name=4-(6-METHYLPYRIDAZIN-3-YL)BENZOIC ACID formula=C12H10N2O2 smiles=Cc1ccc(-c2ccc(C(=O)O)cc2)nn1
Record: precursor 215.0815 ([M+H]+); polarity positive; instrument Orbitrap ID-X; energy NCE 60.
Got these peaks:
strong (>30%): 65.0383 169.0761
medium (5-30%): 68.0492 77.0384 91.0540 95.0489 103.0540 115.0541 128.0494 128.0619 129.0572 130.0650 143.0729 144.0808 145.0647 155.0603 156.0681 168.0684 170.0841 215.0820
